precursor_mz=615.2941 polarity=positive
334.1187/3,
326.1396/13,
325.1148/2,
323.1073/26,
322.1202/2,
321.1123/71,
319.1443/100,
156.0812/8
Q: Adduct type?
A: [2M+Na]+
Q: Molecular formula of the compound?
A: C15H21FN2O3
Q: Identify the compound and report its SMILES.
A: C1CC(NC(=O)NCCOc2cccc(F)c2)CCC1O
Q: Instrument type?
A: Bruker timsTOF Pro 2
Q: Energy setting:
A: 20/40/60 eV combined
Q: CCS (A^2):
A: 239.2
